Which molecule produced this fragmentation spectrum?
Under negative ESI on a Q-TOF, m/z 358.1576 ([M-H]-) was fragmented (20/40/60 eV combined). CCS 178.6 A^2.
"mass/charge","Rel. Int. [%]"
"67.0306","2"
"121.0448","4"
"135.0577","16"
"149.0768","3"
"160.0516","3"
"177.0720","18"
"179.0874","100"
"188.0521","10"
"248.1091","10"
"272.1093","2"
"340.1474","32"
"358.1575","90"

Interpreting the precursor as [M-H]- gives M = 358.1576 + 1.0073, i.e. 359.1649 Da.
Exam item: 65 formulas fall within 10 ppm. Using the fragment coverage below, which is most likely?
C12H22FN9OS -0.9 ppm, 100%
C19H22FN3O3 +1.0 ppm, 100%
C13H23FN7O2P +3.9 ppm, 100%
C12H19F2N9O2 +5.3 ppm, 100%
Tied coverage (C19H22FN3O3 / C12H19F2N9O2). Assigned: C19H22FN3O3 | +1.0 ppm | RDBE 10
Product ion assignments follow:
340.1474 C19H19FN3O2-, loss of water (H2O)
248.1091 C14H15FNO2-, loss of C5H6N2O
188.0521 C11H7FNO-, loss of C8H14N2O2
179.0874 C11H12FO-, loss of C8H9N3O2
177.0720 C11H10FO-, loss of C8H11N3O2
160.0516 C8H6N3O-, loss of C11H15FO2
121.0448 C8H6F-, loss of C11H15N3O3
These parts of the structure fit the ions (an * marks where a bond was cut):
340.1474 *C1CC(NC(=O)C2(c3cccc(F)c3)CCOCC2)C1n1cccn1
248.1091 *CC(*)NC(=O)C1(c2cccc(F)c2)CCOCC1
179.0874 *C1(c2cccc(F)c2)CCOCC1
177.0720 *C1(c2cccc(F)c2)CCOCC1
Confirmed: O=C(NC1CC(O)C1n1cccn1)C1(c2cccc(F)c2)CCOCC1 (C19H22FN3O3).
